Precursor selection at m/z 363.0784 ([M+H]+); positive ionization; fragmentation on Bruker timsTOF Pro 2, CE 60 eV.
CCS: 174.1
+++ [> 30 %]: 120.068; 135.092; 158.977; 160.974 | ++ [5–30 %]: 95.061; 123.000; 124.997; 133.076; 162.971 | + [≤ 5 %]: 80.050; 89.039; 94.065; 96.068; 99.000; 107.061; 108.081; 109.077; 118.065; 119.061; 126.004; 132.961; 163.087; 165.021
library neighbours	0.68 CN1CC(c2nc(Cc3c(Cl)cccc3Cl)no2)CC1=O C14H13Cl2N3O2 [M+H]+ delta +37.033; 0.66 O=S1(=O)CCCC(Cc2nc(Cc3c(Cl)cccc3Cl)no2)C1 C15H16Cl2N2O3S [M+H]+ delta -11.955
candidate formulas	C10H20FN2O7PS (-0.5 ppm), C11H20ClFN2O6S (-0.9 ppm), C14H19ClN2O5S (+2.2 ppm), C17H16Cl2N4O (+2.8 ppm), C9H17ClF2N6O3S (-7.8 ppm); 144 CHNOPSFCl formulas within 10 ppm
formula	C17H16Cl2N4O
name	3-[(2,4-dichlorophenyl)methyl]-5-{2-methyl-5H,6H,7H,8H-imidazo[1,2-a]pyridin-7-yl}-1,2,4-oxadiazole
smiles	Cc1cn2c(n1)CC(c1nc(Cc3ccc(Cl)cc3Cl)no1)CC2
